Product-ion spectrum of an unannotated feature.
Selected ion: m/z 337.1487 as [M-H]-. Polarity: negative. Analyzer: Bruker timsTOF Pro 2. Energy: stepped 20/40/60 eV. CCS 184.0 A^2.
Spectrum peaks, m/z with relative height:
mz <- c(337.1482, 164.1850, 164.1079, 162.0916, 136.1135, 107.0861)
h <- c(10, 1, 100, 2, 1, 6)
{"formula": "C16H20F2N4O2", "smiles": "O=C(Nc1cnn(CC(F)F)c1)N1CCCCCC1c1ccco1"}
